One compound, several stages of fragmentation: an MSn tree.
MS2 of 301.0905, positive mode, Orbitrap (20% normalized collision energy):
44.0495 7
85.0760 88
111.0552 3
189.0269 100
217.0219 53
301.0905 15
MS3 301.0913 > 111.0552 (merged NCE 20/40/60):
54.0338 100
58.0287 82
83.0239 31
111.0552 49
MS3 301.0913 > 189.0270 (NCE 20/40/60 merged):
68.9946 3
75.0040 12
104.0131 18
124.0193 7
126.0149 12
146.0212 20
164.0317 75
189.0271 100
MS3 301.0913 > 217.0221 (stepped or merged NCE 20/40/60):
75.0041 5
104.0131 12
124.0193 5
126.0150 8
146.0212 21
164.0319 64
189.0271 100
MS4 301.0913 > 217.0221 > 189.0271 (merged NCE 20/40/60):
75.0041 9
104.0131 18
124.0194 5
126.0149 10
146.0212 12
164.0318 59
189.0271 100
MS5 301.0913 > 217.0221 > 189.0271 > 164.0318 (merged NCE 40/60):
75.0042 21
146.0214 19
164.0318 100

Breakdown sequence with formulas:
C12H12F3N4O2+ -(C7H5F3N2O)-> C5H7N2O+
C12H12F3N4O2+ -(C5H8N2O)-> C7H4F3N2O+
C12H12F3N4O2+ -(C4H8N2)-> C8H4F3N2O2+ -(CO)-> C7H4F3N2O+
Precursor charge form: [M+H]+. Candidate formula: C12H11F3N4O2. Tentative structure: CN(CCC#N)C(=O)C(=O)Nc1cc(C(F)(F)F)ccn1.
